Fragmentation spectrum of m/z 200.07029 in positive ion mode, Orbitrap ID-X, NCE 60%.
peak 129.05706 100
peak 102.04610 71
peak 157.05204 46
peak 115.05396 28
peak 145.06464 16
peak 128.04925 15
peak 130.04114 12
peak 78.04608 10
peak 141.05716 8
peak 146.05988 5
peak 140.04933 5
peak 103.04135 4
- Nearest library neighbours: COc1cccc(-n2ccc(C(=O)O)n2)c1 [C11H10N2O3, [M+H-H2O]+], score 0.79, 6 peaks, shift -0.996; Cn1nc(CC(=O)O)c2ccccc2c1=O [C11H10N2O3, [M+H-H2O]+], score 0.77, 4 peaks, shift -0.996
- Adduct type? [M+H-H2O]+
- Exact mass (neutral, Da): 217.0739
- What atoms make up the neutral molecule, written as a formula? C12H11NO3
- Compound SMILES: COc1cccc(-c2c[nH]cc2C(=O)O)c1
